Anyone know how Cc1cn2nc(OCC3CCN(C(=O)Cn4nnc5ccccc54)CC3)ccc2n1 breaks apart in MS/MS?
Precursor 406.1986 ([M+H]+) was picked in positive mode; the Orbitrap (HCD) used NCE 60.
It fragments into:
质荷比  相对强度
150.0660  100
162.0660  57
98.0961  43
96.0804  33
104.0491  21
132.0441  18
95.0488  17
134.0472  14
105.0444  7
110.0962  7
95.0726  5
82.0648  5
135.0551  5
190.0611  4
176.0819  4
133.0393  4
138.0909  3
106.0648  3
77.0382  3
120.0441  3
